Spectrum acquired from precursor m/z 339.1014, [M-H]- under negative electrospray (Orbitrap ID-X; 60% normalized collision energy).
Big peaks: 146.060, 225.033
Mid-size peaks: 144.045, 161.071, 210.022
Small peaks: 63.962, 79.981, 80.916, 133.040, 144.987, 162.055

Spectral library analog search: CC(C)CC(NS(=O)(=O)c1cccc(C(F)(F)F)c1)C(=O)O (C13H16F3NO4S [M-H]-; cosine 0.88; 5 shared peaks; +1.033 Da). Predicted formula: C15H20N2O5S. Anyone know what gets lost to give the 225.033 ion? C6H10O2. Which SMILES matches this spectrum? CCCCC(NS(=O)(=O)c1ccc2c(c1)CCC(=O)N2)C(=O)O. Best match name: N-[(2-oxo-1,2,3,4-tetrahydroquinolin-6-yl)sulfonyl]norleucine.
